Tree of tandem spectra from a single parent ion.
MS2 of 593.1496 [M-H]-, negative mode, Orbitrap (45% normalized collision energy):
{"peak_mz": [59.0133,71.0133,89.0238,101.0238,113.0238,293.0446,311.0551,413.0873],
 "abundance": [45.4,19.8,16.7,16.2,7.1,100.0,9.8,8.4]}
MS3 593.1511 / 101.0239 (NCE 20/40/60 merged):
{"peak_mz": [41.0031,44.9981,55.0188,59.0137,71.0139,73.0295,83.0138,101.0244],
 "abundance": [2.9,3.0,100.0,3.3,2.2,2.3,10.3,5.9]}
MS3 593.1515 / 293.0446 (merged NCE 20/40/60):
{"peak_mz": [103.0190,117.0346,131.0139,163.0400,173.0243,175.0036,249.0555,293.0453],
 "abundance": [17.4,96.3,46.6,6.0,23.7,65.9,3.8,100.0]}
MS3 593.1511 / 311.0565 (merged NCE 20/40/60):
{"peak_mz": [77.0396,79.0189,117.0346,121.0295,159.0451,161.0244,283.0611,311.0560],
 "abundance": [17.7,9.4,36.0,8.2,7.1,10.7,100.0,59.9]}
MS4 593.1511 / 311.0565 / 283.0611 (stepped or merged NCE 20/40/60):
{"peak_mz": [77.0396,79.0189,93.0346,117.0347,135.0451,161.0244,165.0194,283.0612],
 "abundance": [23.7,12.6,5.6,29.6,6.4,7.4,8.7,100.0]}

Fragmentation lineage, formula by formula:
C27H29O15-, minus C23H24O12 gives C4H5O3-
C27H29O15-, minus C10H20O10 gives C17H9O5-
C27H29O15-, minus C10H18O9 gives C17H11O6-, minus CO gives C16H11O5-
{"formula": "C27H30O15", "smiles": "O=c1cc(-c2ccc(O)cc2)oc2cc(O)c(C3OC(CO)C(O)C(O)C3OC3OC(CO)C(O)C(O)C3O)c(O)c12", "name": "Meloside A", "reported_from": "Cucumis sativus, Cucumis melo"}
